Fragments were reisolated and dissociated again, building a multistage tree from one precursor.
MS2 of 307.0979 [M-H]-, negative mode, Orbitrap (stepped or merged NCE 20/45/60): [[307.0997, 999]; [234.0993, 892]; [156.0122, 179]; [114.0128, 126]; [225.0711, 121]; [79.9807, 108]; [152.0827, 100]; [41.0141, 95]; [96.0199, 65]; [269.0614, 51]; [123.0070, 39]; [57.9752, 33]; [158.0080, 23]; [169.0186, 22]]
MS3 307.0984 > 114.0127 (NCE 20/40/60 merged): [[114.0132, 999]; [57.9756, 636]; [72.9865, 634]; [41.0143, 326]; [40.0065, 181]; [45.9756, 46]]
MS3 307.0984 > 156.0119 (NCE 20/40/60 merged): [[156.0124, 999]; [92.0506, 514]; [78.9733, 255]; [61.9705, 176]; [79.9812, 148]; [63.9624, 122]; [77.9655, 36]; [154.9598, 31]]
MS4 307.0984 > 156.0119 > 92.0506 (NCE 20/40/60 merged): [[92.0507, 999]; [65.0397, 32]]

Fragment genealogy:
C12H15N6O2S- -(C9H11N3O2)-> C3H4N3S-
{"formula": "C12H16N6O2S", "smiles": "Cc1nnc(NC(=O)Cn2nc3n(c2=O)CCCCC3)s1"}
